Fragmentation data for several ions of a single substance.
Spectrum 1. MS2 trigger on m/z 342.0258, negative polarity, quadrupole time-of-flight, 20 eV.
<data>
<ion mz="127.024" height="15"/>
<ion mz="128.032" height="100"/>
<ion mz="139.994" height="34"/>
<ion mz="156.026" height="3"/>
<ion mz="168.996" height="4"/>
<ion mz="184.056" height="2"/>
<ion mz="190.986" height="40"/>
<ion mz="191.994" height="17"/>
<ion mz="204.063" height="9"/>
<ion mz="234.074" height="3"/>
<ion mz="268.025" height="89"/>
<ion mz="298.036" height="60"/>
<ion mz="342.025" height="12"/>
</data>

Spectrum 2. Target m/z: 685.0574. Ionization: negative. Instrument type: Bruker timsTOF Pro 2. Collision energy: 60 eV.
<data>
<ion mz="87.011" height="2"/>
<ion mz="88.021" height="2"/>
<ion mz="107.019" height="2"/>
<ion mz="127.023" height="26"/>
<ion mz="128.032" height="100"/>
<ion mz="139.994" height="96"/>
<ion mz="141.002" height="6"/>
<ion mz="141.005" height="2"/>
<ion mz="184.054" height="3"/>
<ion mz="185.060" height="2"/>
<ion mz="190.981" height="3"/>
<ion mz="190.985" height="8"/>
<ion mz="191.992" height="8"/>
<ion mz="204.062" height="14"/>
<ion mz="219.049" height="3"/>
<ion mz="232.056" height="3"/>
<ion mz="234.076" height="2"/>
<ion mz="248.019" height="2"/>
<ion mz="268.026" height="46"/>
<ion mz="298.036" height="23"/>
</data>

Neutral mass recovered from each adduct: 343.0331 from 342.0258 as [M-H]-, 343.0323 from 685.0574 as [2M-H]-.
formula	C14H11F2NO5S
fragments	from the [2M-H]- precursor, 141.002 C6H5O2S-; 139.994 C6H4O2S-; 128.032 C6H4F2N-
smiles	C(=O)(O)c1cc(S(=O)(=O)Nc2ccc(F)c(F)c2)ccc1OC
